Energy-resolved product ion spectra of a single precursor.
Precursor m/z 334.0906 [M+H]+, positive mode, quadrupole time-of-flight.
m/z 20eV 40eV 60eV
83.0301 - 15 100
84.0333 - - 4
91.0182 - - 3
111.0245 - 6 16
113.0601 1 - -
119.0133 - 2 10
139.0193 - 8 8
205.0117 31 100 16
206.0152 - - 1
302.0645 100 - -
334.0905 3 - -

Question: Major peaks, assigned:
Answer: 302.0645 C13H11F3NO4+; 205.0117 C8H4F3O3+
Question: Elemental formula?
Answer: C14H14F3NO5
Question: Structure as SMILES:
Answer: c1cc(O)c(OC(F)(F)F)c(C(=O)NCC2(C(=O)OC)CC2)c1
